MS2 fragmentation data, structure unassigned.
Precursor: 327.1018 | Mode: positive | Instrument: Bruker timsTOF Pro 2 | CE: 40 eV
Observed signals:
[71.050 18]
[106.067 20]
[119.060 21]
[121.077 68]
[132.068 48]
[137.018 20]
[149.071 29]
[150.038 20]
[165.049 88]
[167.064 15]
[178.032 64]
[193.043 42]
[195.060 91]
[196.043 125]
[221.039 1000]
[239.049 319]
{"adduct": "[M+H]+", "neutral_mass": "326.0936", "formula": "C14H18N2O5S", "rdbe": "7", "smiles": "O=C(O)c1csc(C2CCN(C(=O)OC3CCOC3)CC2)n1", "name": "2-{1-[(oxolan-3-yloxy)carbonyl]piperidin-4-yl}-1,3-thiazole-4-carboxylic acid"}
